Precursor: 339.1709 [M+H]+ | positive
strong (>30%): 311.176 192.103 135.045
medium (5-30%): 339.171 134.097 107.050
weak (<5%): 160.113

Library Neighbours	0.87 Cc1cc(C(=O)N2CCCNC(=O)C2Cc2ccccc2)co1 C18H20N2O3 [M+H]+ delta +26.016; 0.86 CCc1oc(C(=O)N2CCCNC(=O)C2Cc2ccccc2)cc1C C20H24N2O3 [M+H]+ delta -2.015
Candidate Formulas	C20H22N2O3 (+1.7 ppm), C15H23ClN6O (+4.2 ppm), C13H27FN4OS2 (+7.7 ppm); 44 CHNOPSFCl formulas within 10 ppm
Formula	C20H22N2O3
Precursor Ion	C20H23N2O3+
Smiles	O=C1NCCCN(C(=O)c2ccoc2C2CC2)C1Cc1ccccc1
Name	3-benzyl-4-(2-cyclopropylfuran-3-carbonyl)-1,4-diazepan-2-one
Instrument	Bruker timsTOF Pro 2
Collision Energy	20 eV
Ccs	175.3
